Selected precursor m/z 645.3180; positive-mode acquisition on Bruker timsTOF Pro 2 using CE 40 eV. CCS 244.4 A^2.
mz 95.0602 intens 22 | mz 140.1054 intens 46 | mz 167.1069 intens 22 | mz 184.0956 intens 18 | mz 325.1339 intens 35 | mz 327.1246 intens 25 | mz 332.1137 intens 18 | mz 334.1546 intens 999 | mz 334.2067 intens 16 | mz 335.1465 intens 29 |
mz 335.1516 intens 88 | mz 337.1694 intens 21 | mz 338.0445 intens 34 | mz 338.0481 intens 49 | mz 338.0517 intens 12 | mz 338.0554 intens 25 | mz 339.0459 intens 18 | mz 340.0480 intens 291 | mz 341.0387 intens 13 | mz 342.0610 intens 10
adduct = [2M+Na]+
formula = C18H21N3O2
name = 6-(4-methyl-4-phenylazepane-1-carbonyl)-2,3-dihydropyridazin-3-one
smiles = CC1(c2ccccc2)CCCN(C(=O)c2ccc(=O)[nH]n2)CC1
